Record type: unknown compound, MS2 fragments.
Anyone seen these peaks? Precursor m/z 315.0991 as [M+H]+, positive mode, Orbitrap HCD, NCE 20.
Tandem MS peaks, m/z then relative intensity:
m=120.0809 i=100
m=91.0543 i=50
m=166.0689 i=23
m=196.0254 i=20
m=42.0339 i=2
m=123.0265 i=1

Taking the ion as [M+H]+, the neutral mass is 315.0991 - 1.0073 = 314.0918 Da.
Mass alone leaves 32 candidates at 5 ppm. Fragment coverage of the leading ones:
C17H18N2S2 +2.2 ppm, 100%
C9H14N8O3S +2.8 ppm, 100%
C7H16F2N8S2 +3.4 ppm, 100%
Tied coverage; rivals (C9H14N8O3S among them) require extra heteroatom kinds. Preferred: C17H18N2S2, +2.2 ppm, RDBE 10.
Can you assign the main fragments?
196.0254 C9H10NS2+, loss of C8H9N
166.0689 C9H12NS+, loss of C8H7NS
120.0809 C8H10N+, loss of C9H9NS2
91.0543 C7H7+, loss of C10H12N2S2; benzyl/tropylium
Fragment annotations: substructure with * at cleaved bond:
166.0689 *CN(CS*)Cc1ccccc1
Compound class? Benzene and substituted derivatives / Benzylamines
Our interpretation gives Sulbentine (C17H18N2S2): S=C1SCN(Cc2ccccc2)CN1Cc1ccccc1
